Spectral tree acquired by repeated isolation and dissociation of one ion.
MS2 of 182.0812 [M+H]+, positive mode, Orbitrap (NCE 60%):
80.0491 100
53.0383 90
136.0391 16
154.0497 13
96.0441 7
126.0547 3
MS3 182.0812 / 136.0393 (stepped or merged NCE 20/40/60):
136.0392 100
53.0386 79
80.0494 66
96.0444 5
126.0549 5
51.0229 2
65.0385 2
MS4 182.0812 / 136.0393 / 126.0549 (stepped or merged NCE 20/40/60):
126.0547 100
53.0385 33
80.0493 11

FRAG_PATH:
C9H12NO3+, minus C2H6O gives C7H6NO2+
1. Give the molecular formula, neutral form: C9H11NO3
2. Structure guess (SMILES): CCOc1nccc(C)c1C(=O)O
